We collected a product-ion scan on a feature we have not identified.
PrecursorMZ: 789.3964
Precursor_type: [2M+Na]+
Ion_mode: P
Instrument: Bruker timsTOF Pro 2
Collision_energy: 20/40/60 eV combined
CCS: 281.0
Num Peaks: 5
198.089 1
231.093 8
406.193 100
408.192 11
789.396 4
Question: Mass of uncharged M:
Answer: 383.2031
Question: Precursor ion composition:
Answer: C44H58N6NaO2S2+
Question: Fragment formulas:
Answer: 406.193 C22H29N3NaOS+, 231.093 C11H16N2NaS+
Question: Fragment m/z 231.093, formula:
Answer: C11H16N2NaS+
Question: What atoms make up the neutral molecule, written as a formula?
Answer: C22H29N3OS
Question: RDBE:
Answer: 10
Question: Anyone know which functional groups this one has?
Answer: urea; benzene ring; piperidine; thiazole
Question: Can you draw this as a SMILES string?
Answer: Cc1ccc(C(C)NC(=O)N2CCC(c3nc4c(s3)CCC4)CC2)cc1C
